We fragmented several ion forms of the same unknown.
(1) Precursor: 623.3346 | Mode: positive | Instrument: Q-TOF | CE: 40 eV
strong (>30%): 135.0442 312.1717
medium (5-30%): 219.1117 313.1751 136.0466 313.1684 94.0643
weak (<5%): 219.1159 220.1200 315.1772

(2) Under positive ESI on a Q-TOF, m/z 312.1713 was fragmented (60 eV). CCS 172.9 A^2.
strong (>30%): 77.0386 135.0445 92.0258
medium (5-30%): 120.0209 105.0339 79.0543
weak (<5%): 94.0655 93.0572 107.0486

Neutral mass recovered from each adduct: 311.1637 from 623.3346 as [2M+H]+, 311.1640 from 312.1713 as [M+H]+.
Formula: C18H21N3O2
Fragments: from the [2M+H]+ precursor, 312.1717 C18H22N3O2+, 219.1117 C12H15N2O2+, 135.0442 C8H7O2+, 94.0643 C6H8N+
Name: 1-(2-methoxybenzoyl)-4-[(pyridin-3-yl)methyl]piperazine
Smiles: COc1ccccc1C(=O)N1CCN(Cc2cccnc2)CC1
